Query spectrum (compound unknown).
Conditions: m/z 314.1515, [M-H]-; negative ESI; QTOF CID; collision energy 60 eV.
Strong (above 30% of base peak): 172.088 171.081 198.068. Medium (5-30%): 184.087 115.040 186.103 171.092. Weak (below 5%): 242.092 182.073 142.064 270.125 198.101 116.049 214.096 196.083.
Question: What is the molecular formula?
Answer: C17H21N3O3
Question: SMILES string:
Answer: Cc1ccccc1-c1cc(NC(=O)C2CCCO2)n(CCO)n1
